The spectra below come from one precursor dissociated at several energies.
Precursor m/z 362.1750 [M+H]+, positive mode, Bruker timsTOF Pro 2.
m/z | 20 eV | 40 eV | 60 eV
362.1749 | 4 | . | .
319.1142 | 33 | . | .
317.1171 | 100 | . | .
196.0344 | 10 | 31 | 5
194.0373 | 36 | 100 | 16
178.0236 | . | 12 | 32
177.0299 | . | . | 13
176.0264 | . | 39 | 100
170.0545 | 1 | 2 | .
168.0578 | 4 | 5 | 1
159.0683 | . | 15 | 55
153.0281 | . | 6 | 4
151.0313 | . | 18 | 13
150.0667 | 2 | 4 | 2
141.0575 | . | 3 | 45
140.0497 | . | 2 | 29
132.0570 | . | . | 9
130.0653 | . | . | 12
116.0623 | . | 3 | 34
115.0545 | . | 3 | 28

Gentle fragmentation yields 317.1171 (C16H18ClN4O+) as the main ion, while stronger fragmentation makes 176.0264 (C10H7ClN+) the main ion.
Formula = C18H24ClN5O
Smiles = C1c2cc(Cl)ccc2CCN1C(=O)NCC(c1cnn(C)c1)N(C)C
